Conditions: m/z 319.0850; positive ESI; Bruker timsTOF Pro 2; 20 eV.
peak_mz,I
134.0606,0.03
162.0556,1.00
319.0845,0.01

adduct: [M+H]+
formula: C16H15ClN2O3
fragments: 162.0556 C9H8NO2+
groups: amide; methoxy; benzene ring; aryl chloride
smiles: COc1ccc(Cl)cc1NC(=O)c1cccc(NC(C)=O)c1
